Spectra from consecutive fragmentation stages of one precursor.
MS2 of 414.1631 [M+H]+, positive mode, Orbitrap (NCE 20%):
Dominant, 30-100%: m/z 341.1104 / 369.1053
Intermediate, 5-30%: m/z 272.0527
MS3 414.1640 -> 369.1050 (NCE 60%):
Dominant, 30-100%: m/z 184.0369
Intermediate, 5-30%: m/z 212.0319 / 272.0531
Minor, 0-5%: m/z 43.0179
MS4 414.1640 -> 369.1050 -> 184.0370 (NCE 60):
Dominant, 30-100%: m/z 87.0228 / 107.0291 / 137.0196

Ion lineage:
C19H23F3N3O4+ -(C2H7N)-> C17H16F3N2O4+ -(C8H11NO4)-> C9H5F3N+
FORMULA	C19H22F3N3O4
SMILES	COCCN(CC(=O)N(C)C)C(=O)c1nc(-c2cccc(C(F)(F)F)c2)oc1C
